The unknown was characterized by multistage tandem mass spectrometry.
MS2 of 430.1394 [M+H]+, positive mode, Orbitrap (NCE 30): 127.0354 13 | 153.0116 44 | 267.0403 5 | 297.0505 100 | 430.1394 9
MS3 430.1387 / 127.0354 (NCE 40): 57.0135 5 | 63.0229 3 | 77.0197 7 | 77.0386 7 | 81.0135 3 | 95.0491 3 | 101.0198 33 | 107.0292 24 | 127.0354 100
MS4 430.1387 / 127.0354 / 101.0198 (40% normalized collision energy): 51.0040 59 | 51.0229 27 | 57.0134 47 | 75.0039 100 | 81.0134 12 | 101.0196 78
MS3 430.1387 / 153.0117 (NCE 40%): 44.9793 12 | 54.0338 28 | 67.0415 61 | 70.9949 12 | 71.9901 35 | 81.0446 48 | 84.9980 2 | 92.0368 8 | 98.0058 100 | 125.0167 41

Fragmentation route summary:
C22H22F2N3O2S+, minus C15H17N3O2S gives C7H5F2+, minus C2H2 gives C5H3F2+
C22H22F2N3O2S+, minus C16H17F2NO gives C6H5N2OS+
- What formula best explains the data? C22H21F2N3O2S
- Translate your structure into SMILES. O=C(CSc1ncc(CO)n1Cc1c(F)cccc1F)N1CCCc2ccccc21
